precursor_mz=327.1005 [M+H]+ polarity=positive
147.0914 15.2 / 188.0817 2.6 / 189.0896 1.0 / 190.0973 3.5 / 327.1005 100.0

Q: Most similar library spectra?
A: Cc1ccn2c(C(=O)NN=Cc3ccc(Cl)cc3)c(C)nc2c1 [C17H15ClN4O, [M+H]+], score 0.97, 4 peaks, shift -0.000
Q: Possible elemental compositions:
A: C17H15ClN4O (-0.7 ppm), C14H18N2O5S (-1.3 ppm), C8H17F3N2O8 (-1.5 ppm), C7H15F5N6OS (-4.9 ppm), C18H10N6O (+5.0 ppm); 37 CHNOPSFCl formulas within 5 ppm
Q: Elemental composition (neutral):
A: C17H15ClN4O
Q: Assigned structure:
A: Cc1ccc2nc(C)c(C(=O)NN=Cc3cccc(Cl)c3)n2c1
Q: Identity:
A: N'-(3-chlorobenzylidene)-2,6-dimethylimidazo[1,2-a]pyridine-3-carbohydrazide
Q: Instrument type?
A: Orbitrap ID-X
Q: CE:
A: 20% (normalized)
